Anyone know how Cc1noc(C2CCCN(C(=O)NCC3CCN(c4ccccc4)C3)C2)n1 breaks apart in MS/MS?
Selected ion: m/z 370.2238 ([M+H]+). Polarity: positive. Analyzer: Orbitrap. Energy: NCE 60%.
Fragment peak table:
55.0542 (10) = C4H7+
82.0651 (5) = C5H8N+
84.0808 (5) = C5H10N+
104.0494 (6) = C7H6N+
106.0651 (18) = C7H8N+
132.0807 (14) = C9H10N+
139.0866 (14) = C7H11N2O+
145.0885 (5) = C10H11N+
158.0964 (100) = C11H12N+
160.1120 (36) = C11H14N+
168.1132 (7) = C8H14N3O+
203.1178 (38) = C12H15N2O+
